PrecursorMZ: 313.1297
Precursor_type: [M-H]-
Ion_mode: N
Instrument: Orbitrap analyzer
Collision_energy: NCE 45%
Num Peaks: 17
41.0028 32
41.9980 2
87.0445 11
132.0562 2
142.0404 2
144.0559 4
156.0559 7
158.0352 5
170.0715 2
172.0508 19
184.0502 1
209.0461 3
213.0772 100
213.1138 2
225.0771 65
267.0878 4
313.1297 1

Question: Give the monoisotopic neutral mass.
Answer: 314.1379
Question: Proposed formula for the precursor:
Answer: C16H17N4O3-
Question: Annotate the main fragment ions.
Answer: 267.0878 C14H11N4O2-; 225.0771 C12H9N4O-; 213.0772 C11H9N4O-; 209.0461 C11H5N4O-; 87.0445 C4H7O2-; 41.0028 C2HO-
Question: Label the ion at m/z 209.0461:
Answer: C11H5N4O-
Question: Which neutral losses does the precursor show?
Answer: C2H6O (ethanol) to 267.0878
Question: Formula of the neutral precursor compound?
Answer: C16H18N4O3
Question: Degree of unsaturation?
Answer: 10
Question: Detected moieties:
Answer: ester; benzene ring; imidazole; pyrazole
Question: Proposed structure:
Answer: CCOC(=O)CCc1c(C)[nH]n(-c2nc3ccccc3[nH]2)c1=O
